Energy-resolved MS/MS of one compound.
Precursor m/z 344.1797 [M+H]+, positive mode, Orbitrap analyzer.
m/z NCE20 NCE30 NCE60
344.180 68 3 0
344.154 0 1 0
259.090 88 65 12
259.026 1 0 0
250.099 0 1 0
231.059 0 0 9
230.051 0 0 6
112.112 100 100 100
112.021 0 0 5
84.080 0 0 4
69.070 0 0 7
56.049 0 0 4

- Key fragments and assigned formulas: 259.090 C14H15N2OS+; 112.112 C7H14N+
- Deduce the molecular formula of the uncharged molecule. C19H25N3OS
- Canonical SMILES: CCOc1ccc(-c2ccc(SCCN3CCCCC3)nn2)cc1
